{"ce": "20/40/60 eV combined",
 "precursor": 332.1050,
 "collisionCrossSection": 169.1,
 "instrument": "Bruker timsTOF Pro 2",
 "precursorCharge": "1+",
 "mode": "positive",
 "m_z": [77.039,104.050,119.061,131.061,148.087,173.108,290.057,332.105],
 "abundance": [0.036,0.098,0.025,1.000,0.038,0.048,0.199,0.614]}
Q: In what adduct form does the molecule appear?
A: [M+H]+
Q: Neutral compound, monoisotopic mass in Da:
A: 331.0966
Q: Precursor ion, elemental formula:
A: C14H17F3N3OS+
Q: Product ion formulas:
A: 290.057 C11H11F3N3OS+, 173.108 C11H13N2+, 131.061 C8H7N2+
Q: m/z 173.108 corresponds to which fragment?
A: C11H13N2+
Q: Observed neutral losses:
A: C3H6 (propene) to 290.057
Q: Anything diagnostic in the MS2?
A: 77.039 = phenyl
Q: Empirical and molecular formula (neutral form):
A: C14H16F3N3OS
Q: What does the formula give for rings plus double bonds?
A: 7
Q: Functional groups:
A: amide, thioether, benzene ring, imidazole, trifluoromethyl
Q: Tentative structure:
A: CC(C)n1c(CNC(=O)CSC(F)(F)F)nc2ccccc21
